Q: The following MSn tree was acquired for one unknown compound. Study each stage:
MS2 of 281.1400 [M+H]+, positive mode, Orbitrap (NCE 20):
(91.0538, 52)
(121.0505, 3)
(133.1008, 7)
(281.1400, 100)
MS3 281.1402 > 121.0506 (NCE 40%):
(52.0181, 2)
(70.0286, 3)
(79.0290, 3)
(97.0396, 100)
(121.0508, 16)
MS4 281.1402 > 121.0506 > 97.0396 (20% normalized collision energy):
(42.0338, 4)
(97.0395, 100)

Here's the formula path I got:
C16H17N4O+ -(C11H12O)-> C5H5N4+
Provide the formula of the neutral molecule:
C16H16N4O
Molecular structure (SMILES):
n1c(-c2ncccn2)noc1C(CC)Cc1ccccc1
